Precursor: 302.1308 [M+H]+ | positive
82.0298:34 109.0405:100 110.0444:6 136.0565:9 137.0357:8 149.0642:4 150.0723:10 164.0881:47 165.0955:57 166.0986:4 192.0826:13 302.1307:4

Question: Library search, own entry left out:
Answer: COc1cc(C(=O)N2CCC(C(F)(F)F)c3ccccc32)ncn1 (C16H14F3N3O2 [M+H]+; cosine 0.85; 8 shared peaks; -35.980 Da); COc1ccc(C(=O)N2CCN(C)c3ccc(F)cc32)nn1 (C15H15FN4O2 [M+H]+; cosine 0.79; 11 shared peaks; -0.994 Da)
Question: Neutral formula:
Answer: C16H16FN3O2
Question: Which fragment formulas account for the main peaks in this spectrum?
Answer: 192.0826 C11H11FNO+; 165.0955 C10H12FN+; 164.0881 C10H11FN+
Question: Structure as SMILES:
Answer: COc1cc(C(=O)N2CC(C)Cc3cccc(F)c32)ncn1
Question: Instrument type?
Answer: Bruker timsTOF Pro 2
Question: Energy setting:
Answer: 40 eV
Question: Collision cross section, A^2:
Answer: 164.6
